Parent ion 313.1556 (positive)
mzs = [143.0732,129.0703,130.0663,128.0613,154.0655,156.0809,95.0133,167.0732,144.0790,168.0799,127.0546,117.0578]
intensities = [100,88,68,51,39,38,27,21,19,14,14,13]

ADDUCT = [M+H]+
NEUTRAL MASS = 312.1474
CANDIDATE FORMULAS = C18H20N2O3 (+3.0 ppm), C13H26FO5P (-6.0 ppm), C11H25FN4OS2 (+9.4 ppm); 36 CHNOPSFCl formulas within 10 ppm
FORMULA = C18H20N2O3
PRECURSOR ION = C18H21N2O3+
DIAGNOSTIC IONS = 130.0663 = indolylmethyl (quinolinium)
SMILES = O=C(O)C1(C(=O)N2CCC(c3c[nH]c4ccccc34)CC2)CC1
INSTRUMENT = Bruker timsTOF Pro 2
COLLISION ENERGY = 60 eV
CCS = 178.5
